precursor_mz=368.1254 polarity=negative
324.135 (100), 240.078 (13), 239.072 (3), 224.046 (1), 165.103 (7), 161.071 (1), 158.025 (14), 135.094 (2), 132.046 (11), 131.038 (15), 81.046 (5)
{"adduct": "[M-H]-", "neutral_mass": "369.1325", "candidate_formulas": "C19H19N3O5 (+0.6 ppm), C14H22F3N3O3S (-2.0 ppm), C15H25ClFNO6 (-7.5 ppm), C16H23N3O5S (-8.6 ppm), C16H20F5NO3 (-9.9 ppm); 96 CHNOPSFCl formulas within 10 ppm", "formula": "C19H19N3O5", "fragments": "324.135 C18H18N3O3-, 158.025 C9H4NO2-, 131.038 C8H5NO-", "name": "5-[5-methyl-1-(oxan-4-yl)-1H-pyrazole-4-amido]-1-benzofuran-2-carboxylic acid", "smiles": "Cc1c(C(=O)Nc2ccc3oc(C(=O)O)cc3c2)cnn1C1CCOCC1", "instrument": "Bruker timsTOF Pro 2", "collision_energy": "40 eV", "ccs": "206.2"}
